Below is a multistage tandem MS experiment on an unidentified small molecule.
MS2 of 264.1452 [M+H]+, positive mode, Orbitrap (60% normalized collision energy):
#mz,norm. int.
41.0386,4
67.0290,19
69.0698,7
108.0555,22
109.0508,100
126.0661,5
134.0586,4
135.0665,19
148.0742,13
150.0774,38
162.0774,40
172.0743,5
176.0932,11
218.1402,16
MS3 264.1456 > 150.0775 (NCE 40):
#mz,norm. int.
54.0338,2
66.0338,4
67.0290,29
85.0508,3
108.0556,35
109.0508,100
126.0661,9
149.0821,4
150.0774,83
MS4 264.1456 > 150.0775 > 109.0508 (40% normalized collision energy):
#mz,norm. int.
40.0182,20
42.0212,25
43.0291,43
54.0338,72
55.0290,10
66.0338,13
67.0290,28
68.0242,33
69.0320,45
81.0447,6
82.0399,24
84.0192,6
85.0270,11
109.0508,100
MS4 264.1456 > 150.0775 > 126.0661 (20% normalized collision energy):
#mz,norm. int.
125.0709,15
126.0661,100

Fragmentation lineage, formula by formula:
C12H18N5O2+ -(C6H10O2)-> C6H8N5+ -(C2H3N)-> C4H5N4+
Provide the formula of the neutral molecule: C12H17N5O2. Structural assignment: CCCCC(Nc1cc(C)nc2ncnn12)C(=O)O.
